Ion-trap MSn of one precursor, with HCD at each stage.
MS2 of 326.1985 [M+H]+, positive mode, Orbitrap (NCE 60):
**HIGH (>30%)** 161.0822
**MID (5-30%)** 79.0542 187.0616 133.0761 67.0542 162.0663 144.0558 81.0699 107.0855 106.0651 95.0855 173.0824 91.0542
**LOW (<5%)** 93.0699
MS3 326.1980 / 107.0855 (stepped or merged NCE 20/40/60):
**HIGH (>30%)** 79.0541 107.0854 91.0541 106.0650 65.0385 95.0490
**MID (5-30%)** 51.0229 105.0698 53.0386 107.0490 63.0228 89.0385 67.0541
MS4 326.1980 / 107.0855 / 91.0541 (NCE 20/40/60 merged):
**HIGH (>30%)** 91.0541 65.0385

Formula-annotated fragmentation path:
C18H24N5O+, minus C10H13N5O gives C8H11+, minus CH4 gives C7H7+
Question: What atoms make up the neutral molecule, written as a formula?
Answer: C18H23N5O
Question: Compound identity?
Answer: 2-(octahydro-1H-indol-3-yl)-N-[5-(1H-pyrazol-3-yl)pyridin-3-yl]acetamide
Question: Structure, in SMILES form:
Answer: O=C(CC1CNC2CCCCC12)Nc1cncc(-c2ccn[nH]2)c1
